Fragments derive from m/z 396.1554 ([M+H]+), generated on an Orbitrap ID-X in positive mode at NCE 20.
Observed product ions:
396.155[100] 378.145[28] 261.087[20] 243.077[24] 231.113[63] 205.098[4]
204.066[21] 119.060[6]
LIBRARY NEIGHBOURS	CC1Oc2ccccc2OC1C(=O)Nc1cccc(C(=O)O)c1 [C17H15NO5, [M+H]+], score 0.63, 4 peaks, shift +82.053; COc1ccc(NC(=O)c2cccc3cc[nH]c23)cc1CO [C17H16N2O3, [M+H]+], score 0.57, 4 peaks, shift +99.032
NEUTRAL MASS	395.1481
FORMULA	C21H21N3O5
FRAGMENTS	378.145 C21H20N3O4+; 243.077 C13H11N2O3+; 231.113 C13H15N2O2+
NEUTRAL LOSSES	H2O (water) to 378.145
SMILES	O=C1c2ccccc2C(=O)N1CC(O)CNc1ccc(N2CCOCC2=O)cc1
